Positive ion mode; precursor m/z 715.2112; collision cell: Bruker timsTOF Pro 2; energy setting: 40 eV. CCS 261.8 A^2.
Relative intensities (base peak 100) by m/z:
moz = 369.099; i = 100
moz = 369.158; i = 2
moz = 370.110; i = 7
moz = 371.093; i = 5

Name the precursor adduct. [2M+Na]+
Formula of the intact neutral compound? C16H18N4O3S
